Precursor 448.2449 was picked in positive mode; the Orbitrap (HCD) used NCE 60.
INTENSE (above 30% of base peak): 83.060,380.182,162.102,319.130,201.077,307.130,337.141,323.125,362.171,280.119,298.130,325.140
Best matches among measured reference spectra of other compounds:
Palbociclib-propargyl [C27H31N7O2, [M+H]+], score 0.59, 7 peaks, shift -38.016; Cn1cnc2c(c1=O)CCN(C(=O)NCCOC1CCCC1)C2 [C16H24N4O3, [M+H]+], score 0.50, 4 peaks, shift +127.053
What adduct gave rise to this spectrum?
[M+H]+
Monoisotopic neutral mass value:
447.2383
Formula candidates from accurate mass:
C14H35FN7O6P (+1.3 ppm), C24H29N7O2 (-1.5 ppm), C21H38NO7P (-2.2 ppm), C22H42NO2PS2 (-4.1 ppm); 60 CHNOPSFCl formulas within 5 ppm
Formula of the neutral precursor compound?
C24H29N7O2
What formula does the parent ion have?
C24H30N7O2+
Chemical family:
Diazinanes / Piperazines
Report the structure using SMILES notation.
CC(=O)c1c(C)c2cnc(Nc3ccc(N4CCNCC4)cn3)nc2n(C2CCCC2)c1=O
Chemical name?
Palbociclib
